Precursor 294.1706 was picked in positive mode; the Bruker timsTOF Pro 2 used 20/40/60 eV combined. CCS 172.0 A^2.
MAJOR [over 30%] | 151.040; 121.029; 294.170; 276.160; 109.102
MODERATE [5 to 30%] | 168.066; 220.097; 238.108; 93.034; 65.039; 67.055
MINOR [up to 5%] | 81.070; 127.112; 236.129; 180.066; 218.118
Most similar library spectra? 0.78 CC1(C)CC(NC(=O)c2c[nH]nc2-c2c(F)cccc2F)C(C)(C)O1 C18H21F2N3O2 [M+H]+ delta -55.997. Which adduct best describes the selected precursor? [M+H]+. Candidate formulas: C16H23NO4 (+2.1 ppm), C14H25F2NOS (+2.8 ppm), C14H28FNS2 (-4.8 ppm), C11H24ClN5O2 (+5.0 ppm), C17H24FNS (+6.7 ppm); 14 CHNOPSFCl formulas within 10 ppm. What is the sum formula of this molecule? C16H23NO4. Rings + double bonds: 6. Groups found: amide, furan. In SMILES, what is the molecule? CC1(C)CC(NC(=O)c2occ3c2CCOC3)C(C)(C)O1.
